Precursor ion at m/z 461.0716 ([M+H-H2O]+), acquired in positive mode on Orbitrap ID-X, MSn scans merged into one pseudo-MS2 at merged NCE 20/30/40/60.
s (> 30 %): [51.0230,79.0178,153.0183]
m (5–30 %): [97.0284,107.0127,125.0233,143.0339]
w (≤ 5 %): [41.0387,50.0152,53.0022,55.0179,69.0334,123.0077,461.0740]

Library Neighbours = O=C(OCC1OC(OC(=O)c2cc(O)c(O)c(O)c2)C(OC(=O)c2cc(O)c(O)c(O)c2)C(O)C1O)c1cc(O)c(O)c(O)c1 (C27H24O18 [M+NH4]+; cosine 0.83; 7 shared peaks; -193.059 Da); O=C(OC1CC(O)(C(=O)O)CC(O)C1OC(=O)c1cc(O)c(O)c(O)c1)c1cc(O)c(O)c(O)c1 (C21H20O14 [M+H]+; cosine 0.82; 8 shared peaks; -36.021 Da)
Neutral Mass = 478.0747
Formula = C21H18O13
Fragments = 153.0183 C7H5O4+, 79.0178 C5H3O+, 51.0230 C4H3+
Rdbe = 13
Class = Benzoic acids and derivatives
Smiles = O=C(O)C1=CC(OC(=O)c2cc(O)c(O)c(O)c2)C(O)C(OC(=O)c2cc(O)c(O)c(O)c2)C1
Name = 3,5-Di-O-galloylshikimic acid
Reported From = Castanopsis sieboldii, Castanopsis cuspidata
